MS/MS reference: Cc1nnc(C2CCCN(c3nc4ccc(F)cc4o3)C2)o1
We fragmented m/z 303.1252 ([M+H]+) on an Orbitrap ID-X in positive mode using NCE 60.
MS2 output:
67.054 157 C5H7+
82.065 124 C5H8N+
123.092 76 C7H11N2+
151.087 999 C8H11N2O+
165.046 86 C8H6FN2O+
191.062 171 C10H8FN2O+
219.093 71 C12H12FN2O+
